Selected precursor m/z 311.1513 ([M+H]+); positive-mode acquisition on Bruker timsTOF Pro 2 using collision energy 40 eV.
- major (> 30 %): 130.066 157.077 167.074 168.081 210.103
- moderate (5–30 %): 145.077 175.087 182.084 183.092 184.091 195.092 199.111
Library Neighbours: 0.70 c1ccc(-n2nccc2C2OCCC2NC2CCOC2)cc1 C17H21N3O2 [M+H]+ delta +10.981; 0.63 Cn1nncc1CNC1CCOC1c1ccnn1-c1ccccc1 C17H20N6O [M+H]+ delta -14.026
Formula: C17H18N4O2
Fragments: 210.103 C13H12N3+; 183.092 C12H11N2+; 168.081 C12H10N+; 167.074 C12H9N+; 157.077 C10H9N2+
Smiles: c1ccc(-n2nccc2C2OCCC2NCc2cocn2)cc1
Name: (2S,3S)-N-[(1,3-oxazol-4-yl)methyl]-2-(1-phenyl-1H-pyrazol-5-yl)oxolan-3-amine
